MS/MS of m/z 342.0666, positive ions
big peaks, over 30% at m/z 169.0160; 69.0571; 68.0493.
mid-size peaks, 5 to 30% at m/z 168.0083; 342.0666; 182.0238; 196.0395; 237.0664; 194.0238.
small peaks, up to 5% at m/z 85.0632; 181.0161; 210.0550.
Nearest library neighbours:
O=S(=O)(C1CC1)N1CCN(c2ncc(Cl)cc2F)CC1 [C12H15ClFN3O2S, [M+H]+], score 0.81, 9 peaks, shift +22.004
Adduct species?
[M+H]+
Which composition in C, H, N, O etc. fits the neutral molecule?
C14H16ClN3O3S
How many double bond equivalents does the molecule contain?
8
What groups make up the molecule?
sulfonamide, benzene ring, piperazine, aryl chloride
SMILES:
O=S(=O)(C1CC1)N1CCN(c2nc3cc(Cl)ccc3o2)CC1
Instrument:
Orbitrap ID-X
Energy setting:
NCE 45
